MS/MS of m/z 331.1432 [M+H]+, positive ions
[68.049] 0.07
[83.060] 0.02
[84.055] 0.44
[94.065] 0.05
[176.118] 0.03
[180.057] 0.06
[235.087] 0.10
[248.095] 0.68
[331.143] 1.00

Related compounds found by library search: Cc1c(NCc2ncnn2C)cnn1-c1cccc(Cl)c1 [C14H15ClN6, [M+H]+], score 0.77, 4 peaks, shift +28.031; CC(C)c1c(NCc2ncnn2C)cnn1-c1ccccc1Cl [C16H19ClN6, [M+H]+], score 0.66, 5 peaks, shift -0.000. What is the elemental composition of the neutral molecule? C16H19ClN6. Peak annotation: 248.095 C13H15ClN3+, 235.087 C12H14ClN3+, 84.055 C3H6N3+. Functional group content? benzene ring, pyrazole, aryl chloride. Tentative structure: CC(C)c1c(NCc2cnnn2C)cnn1-c1ccccc1Cl. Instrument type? Orbitrap ID-X. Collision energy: 20% (normalized).
